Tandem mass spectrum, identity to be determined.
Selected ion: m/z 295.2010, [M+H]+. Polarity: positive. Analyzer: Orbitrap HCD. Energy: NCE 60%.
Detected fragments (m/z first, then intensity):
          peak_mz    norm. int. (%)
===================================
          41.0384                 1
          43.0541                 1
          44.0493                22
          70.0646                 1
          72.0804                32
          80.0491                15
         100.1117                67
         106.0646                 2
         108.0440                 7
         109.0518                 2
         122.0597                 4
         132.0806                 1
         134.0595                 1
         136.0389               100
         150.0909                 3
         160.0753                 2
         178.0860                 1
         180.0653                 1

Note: [M+H]+ assumed; M = 295.2010 - 1.0073 = 294.1937 Da.
Mass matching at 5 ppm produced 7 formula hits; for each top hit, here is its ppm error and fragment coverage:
C11H27ClN6O +0.8 ppm, 47%
C14H28F2N2S -1.4 ppm, 47%
C16H26N2O3 -2.1 ppm, 99%
C9H23FN8O2 +3.1 ppm, 49%
C9H26N8OS -4.4 ppm, 48%
No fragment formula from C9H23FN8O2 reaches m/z 180.0653, yet C16H26N2O3 explains it as C9H10NO3+.
Formula C16H26N2O3 matches the most product ion signal (-2.1 ppm, 5 rings plus double bonds).
Fragment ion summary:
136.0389 C7H6NO2+, loss of C9H21NO
100.1117 C6H14N+, loss of C10H13NO3
80.0491 C5H6N+, loss of C11H21NO3
72.0804 C4H10N+, loss of C12H17NO3
44.0493 C2H6N+, loss of C14H21NO3
Possible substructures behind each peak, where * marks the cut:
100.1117 *CCN(CC)CC
72.0804 *N(CC)CC
The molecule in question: Propoxycaine (C16H26N2O3), SMILES Nc1ccc(C(=O)OCCN(CC)CC)c(OCCC)c1.
Ontology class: Benzoic acids and derivatives
